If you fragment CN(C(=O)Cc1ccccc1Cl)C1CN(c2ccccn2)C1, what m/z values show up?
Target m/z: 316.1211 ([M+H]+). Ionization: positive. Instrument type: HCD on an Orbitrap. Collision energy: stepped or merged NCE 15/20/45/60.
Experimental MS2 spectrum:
strong (>30%): 316.121 [C17H19ClN3O+] 133.076 [C8H9N2+]
medium (5-30%): 125.015 [C7H6Cl+] 107.060 [C6H7N2+] 96.044 [C5H6NO+] 151.087
weak (<5%): 70.065 [C4H8N+] 132.068 [C8H8N2+] 134.060 [C8H8NO+] 164.118 [C9H14N3+] 44.049 [C2H6N+] 116.049 [C8H6N+]
